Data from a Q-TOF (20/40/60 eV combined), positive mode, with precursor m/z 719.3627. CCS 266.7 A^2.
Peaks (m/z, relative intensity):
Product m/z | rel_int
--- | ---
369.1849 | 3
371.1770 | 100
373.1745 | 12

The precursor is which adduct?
[2M+Na]+
Formula:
C19H28N2O2S
Ion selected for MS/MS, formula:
C38H56N4NaO4S2+
